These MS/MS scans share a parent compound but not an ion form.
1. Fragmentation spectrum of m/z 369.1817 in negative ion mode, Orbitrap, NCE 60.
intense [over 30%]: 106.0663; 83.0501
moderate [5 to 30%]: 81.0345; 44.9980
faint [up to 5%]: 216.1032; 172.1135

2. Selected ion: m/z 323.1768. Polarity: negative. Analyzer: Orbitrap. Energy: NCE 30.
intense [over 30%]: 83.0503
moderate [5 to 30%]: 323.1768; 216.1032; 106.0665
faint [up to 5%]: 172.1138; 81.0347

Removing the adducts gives 324.1835 from 369.1817 as [M+HCOO]-, 324.1841 from 323.1768 as [M-H]-.
Question: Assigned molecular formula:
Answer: C20H24N2O2
Question: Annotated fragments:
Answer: from the [M-H]- precursor, 216.1032 C13H14NO2-; 106.0665 C7H8N-; 83.0503 C5H7O-; 81.0347 C5H5O-
Question: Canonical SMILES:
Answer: Cc1cccc(NC(=O)CCCCC(=O)Nc2cccc(C)c2)c1
